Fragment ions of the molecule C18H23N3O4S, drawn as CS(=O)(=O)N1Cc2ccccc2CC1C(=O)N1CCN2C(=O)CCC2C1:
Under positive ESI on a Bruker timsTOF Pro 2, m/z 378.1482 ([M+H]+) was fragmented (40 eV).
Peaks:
No.	MZ	RelativeIntensity
1	130.0656	100.0
2	210.0594	33.8
3	132.0808	15.6
4	141.1026	12.3
5	169.0977	6.6
6	212.0564	2.7
CCS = 178.8
